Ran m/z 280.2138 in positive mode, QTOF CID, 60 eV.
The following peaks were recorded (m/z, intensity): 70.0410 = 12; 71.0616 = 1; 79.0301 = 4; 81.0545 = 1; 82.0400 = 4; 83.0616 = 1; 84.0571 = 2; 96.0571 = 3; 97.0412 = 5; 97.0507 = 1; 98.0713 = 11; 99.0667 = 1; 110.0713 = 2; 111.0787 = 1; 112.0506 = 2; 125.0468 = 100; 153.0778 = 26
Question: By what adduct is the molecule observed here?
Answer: [M+H]+
Question: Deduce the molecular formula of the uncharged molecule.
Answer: C14H25N5O
Question: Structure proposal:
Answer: CCn1nncc1CNC(=O)NC1CC1CC(C)(C)C
